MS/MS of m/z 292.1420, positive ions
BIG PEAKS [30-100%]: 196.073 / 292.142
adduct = [M+Na]+
neutral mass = 269.1528
candidate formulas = C16H19N3O (-0.1 ppm), C8H21ClFN7 (-1.2 ppm), C8H23N5O3S (+2.3 ppm), C13H20FN3O2 (-4.4 ppm), C11H19F4N3 (+4.7 ppm)
formula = C16H19N3O
fragments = 196.073 C11H11NNaO+
smiles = Cc1cc(C)n(CCC(=O)N2CCc3ccccc32)n1
instrument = Orbitrap ID-X
collision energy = NCE 20
